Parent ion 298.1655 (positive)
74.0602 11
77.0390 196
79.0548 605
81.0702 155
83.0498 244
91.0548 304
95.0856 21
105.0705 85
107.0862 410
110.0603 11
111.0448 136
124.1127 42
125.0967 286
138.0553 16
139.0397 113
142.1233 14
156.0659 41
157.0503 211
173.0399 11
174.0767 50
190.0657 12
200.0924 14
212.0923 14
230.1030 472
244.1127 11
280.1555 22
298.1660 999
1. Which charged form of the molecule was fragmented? [M+H]+
2. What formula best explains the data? C15H23NO5
3. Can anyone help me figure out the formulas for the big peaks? 230.1030 C10H16NO5+, 157.0503 C7H9O4+, 125.0967 C8H13O+, 107.0862 C8H11+, 91.0548 C7H7+, 83.0498 C5H7O+, 79.0548 C6H7+, 77.0390 C6H5+
4. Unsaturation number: 5
5. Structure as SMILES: O=C(NC1CCOC(C2CC2)C1)C1=CC(O)C(O)C(O)C1
6. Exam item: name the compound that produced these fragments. (3R,4S,5R)-N-(2-cyclopropyloxan-4-yl)-3,4,5-trihydroxycyclohex-1-ene-1-carboxamide
7. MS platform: Bruker timsTOF Pro 2
8. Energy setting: stepped 20/40/60 eV
9. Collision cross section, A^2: 173.7
